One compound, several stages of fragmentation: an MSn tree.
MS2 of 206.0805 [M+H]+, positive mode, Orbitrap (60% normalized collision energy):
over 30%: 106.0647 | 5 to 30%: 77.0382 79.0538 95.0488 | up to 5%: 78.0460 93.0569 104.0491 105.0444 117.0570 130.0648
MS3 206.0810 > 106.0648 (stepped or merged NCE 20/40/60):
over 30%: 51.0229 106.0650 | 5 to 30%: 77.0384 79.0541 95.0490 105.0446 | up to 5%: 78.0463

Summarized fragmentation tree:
C11H12NO3+ -(C4H4O3)-> C7H8N+
Anyone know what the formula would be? C11H11NO3
Can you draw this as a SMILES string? O=C(O)C1CC(=O)N(c2ccccc2)C1
